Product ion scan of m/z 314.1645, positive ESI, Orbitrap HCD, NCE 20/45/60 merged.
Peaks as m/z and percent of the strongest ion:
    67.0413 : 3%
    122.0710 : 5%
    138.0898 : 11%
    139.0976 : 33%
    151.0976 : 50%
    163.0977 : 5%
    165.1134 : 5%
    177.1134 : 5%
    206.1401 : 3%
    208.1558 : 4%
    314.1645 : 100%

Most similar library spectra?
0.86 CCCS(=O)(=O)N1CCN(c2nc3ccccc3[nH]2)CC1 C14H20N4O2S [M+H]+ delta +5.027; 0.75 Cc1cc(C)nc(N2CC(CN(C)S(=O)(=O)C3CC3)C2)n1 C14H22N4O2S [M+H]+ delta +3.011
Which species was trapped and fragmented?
[M+H]+
Proposed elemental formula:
C13H23N5O2S
Assign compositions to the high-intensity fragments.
208.1558 C10H18N5+; 177.1134 C9H13N4+; 165.1134 C8H13N4+; 163.0977 C8H11N4+; 151.0976 C7H11N4+; 139.0976 C6H11N4+; 138.0898 C6H10N4+; 122.0710 C6H8N3+
Structure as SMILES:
CCCS(=O)(=O)N1CCN(c2cc(N(C)C)cnn2)CC1
